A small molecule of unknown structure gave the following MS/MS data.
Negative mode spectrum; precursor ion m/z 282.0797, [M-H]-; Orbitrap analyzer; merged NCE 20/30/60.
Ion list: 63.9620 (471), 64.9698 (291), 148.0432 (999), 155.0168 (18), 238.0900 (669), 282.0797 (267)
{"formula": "C13H17NO4S", "smiles": "Cc1ccc(S(=O)(=O)N2CCCCC2)cc1C(=O)O"}
